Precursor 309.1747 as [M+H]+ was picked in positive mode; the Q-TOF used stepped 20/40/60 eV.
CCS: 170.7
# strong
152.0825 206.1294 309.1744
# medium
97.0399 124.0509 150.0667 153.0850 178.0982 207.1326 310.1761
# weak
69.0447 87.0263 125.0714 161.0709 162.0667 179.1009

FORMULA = C15H24N4OS
SMILES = n1ccn(CC)c(=O)c1N1CCC(NC2CCSC2)CC1
